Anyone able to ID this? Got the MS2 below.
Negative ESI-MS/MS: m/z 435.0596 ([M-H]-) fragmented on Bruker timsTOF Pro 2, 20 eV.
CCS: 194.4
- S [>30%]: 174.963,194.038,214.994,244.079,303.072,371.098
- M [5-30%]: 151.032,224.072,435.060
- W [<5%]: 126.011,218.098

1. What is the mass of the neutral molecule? 436.0660
2. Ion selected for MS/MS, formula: C20H17ClFN2O4S-
3. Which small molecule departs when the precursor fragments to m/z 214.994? C11H9FN2O2
4. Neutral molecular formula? C20H18ClFN2O4S
5. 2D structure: O=C1CC(NC(=O)C2(S(=O)(=O)c3ccc(Cl)cc3)CC2)CN1c1ccccc1F
